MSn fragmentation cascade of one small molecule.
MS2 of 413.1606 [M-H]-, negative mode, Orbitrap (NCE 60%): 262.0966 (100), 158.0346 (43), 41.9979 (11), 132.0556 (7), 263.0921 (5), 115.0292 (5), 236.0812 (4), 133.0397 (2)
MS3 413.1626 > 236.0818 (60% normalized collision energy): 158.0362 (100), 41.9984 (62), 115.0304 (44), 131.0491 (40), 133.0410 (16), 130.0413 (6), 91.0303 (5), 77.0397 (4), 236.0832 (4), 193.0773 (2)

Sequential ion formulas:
C24H21N4O3- -(C10H11NO2)-> C14H10N3O-
{"formula": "C24H22N4O3", "smiles": "CC(NC(=O)OCc1ccccc1)c1ccc(C(=O)Nc2ccnc3[nH]ccc23)cc1"}
